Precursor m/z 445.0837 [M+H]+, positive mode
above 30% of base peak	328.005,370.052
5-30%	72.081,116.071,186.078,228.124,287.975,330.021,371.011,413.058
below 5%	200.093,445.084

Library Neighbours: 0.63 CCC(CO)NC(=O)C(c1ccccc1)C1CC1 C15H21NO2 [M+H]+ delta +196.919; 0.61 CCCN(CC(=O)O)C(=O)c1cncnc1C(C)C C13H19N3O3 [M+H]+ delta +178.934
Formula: C15H21IN6O2
Fragments: 413.058 C14H18IN6O+; 371.011 C11H12IN6O+; 370.052 C13H17IN5+; 328.005 C10H11IN5+; 116.071 C5H10NO2+
Rdbe: 8
Smiles: COC(=O)NC(C)CNc1nccc(-c2cn(C(C)C)nc2I)n1
Instrument: Orbitrap ID-X
Collision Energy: NCE 45%
